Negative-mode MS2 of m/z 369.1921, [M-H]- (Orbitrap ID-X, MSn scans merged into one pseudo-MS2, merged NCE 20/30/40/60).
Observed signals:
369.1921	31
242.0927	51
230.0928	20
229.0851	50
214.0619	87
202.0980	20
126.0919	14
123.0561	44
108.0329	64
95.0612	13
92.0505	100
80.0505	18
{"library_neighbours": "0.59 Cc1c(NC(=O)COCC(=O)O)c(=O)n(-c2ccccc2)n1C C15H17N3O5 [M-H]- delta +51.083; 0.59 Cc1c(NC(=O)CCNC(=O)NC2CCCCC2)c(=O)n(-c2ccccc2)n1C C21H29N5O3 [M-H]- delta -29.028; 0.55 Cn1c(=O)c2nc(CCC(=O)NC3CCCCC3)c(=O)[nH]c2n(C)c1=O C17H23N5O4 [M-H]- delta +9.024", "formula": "C20H26N4O3", "rdbe": "10", "groups": "amide; benzene ring; pyrazole", "smiles": "Cc1c(NC(=O)CNC(=O)C2CCCCC2)c(=O)n(-c2ccccc2)n1C"}
